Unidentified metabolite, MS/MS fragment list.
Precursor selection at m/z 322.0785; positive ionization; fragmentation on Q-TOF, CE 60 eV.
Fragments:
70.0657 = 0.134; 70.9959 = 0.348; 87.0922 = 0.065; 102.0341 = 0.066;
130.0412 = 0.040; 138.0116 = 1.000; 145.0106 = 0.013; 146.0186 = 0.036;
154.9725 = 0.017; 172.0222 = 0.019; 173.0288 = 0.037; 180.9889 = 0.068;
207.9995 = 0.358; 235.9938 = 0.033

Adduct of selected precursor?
[M+H]+
From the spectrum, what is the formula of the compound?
C15H16ClN3OS
Identified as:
1-[(3S)-3-aminopyrrolidin-1-yl]-2-[2-(2-chlorophenyl)-1,3-thiazol-4-yl]ethan-1-one
Canonical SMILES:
NC1CCN(C(=O)Cc2csc(-c3ccccc3Cl)n2)C1
